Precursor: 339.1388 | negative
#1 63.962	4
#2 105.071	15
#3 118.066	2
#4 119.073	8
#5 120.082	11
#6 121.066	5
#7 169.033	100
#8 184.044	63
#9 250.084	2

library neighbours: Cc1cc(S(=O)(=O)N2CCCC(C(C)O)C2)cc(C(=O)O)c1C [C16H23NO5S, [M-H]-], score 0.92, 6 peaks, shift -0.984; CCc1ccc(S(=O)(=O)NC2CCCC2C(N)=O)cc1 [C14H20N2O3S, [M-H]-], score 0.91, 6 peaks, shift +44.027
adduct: [M-H]-
formula: C16H24N2O4S
precursor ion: C16H23N2O4S-
smiles: Cc1cc(S(=O)(=O)N2CC(C(=O)O)CC(N(C)C)C2)ccc1C
instrument: Bruker timsTOF Pro 2
collision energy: 60 eV
ccs: 183.5
